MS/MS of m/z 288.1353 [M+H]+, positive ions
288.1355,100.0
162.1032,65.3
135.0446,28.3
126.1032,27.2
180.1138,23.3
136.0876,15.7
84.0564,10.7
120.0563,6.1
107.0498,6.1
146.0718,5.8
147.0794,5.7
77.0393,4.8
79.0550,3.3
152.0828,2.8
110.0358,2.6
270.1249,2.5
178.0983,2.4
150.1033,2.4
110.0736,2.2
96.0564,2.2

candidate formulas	C12H24ClF2NS (-2.0 ppm), C15H17N3O3 (+3.6 ppm), C11H21F3NO2P (+6.4 ppm), C12H21N3O3S (-8.1 ppm); 28 CHNOPSFCl formulas within 10 ppm
formula	C15H17N3O3
groups	amide; benzene ring; pyrazole
smiles	CC(C)c1cc(NC(=O)C2COc3ccccc3O2)[nH]n1
name	N-[3-(propan-2-yl)-1H-pyrazol-5-yl]-2,3-dihydro-1,4-benzodioxine-2-carboxamide
instrument	Bruker timsTOF Pro 2
collision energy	20/40/60 eV combined
